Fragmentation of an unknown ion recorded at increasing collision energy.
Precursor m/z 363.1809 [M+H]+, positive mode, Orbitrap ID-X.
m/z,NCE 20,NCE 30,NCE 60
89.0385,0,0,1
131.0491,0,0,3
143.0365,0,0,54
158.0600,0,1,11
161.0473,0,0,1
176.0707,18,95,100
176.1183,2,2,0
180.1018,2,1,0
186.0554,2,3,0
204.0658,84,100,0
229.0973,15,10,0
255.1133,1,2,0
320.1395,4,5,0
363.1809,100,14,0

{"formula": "C21H22N4O2", "smiles": "COc1nc(C(=O)N2CCN(c3cnccc3C)CC2)cc2ccccc12"}
